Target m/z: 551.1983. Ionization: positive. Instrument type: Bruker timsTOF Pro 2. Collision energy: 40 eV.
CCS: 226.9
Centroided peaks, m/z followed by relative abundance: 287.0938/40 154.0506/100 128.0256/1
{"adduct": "[2M+Na]+", "formula": "C12H16N4OS", "smiles": "Cc1ccc(-n2nnnc2SCC(C)(C)O)cc1"}
